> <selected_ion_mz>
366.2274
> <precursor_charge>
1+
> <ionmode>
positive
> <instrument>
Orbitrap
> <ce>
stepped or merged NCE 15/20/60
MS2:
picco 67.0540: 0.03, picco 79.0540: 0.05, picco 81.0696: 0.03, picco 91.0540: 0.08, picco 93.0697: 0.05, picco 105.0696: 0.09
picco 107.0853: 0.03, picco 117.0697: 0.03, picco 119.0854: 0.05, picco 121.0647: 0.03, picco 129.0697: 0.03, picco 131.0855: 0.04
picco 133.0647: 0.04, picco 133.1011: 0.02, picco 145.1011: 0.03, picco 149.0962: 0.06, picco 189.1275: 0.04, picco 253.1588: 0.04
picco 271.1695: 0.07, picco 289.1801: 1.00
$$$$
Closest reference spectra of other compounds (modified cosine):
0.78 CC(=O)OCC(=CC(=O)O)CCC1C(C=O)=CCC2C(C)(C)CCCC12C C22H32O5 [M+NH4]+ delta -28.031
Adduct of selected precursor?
[M+NH4]+
Exact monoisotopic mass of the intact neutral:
348.1937
Possible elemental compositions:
C20H28O5 (-0.3 ppm), C16H24F4N4 (-0.4 ppm), C15H28F4O4 (+3.5 ppm); 18 CHNOPSFCl formulas within 5 ppm
From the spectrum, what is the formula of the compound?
C20H28O5
Q: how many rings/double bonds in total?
7
Class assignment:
Eicosanoids
SMILES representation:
CCC=CCC1C(=O)C=CC1(CCCCC1CCC(=O)O1)OC(C)=O
